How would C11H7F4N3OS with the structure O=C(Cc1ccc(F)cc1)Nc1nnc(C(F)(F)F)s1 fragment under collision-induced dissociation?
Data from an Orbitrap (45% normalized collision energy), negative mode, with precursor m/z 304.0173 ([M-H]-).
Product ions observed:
high: 57.9754, 167.9847 [C3HF3N3S-]
mid: 109.0017, 177.0468
low: 72.9863, 112.9677, 135.0250 [C8H4FO-], 304.0175 [C11H6F4N3OS-]
